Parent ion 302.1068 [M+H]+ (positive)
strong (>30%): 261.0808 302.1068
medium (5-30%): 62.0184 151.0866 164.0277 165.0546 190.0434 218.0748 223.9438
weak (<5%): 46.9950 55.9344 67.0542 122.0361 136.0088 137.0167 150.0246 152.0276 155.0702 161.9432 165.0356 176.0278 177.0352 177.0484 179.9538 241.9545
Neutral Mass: 301.0997
Candidate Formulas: C13H17ClFN3O2 (+0.6 ppm), C14H15N5OS (-0.7 ppm), C12H17FN3O3P (+1.2 ppm); 18 CHNOPSFCl formulas within 5 ppm
Formula: C14H15N5OS
Fragments: 218.0748 C11H12N3S+, 190.0434 C9H8N3S+, 177.0484 C9H9N2S+, 177.0352 C8H7N3S+, 164.0277 C7H6N3S+, 152.0276 C6H6N3S+, 151.0866 C8H11N2O+, 137.0167 C6H5N2S+
Instrument: Orbitrap ID-X
Collision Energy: merged NCE 20/45/60
